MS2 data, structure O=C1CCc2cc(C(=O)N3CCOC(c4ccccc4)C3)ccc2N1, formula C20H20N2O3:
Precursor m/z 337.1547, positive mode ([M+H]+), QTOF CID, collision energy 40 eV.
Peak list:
s (> 30 %) | 174.056
m (5–30 %) | 146.061 / 118.065
w (≤ 5 %) | 208.113 / 172.076
Collision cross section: 185.6
